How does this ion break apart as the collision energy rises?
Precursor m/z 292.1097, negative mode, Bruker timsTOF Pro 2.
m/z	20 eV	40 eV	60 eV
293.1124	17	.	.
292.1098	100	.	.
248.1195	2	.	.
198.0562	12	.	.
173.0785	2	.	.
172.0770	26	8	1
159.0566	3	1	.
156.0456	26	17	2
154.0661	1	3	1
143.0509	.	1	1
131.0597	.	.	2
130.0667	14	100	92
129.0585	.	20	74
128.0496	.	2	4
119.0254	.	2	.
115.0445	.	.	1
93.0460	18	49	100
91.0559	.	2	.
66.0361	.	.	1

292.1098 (C17H14N3O2-) rules the low-energy spectrum, and 93.0460 (C5H5N2-) rules the high-energy one.
The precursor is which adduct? [M-H]-
Major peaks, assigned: 198.0562 C12H8NO2-, 172.0770 C11H10NO-, 156.0456 C10H6NO-, 130.0667 C9H8N-, 129.0585 C9H7N-, 93.0460 C5H5N2-
Molecular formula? C17H15N3O2
Annotated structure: Cc1ccccc1-c1noc(C)c1C(=O)Nc1ccncc1
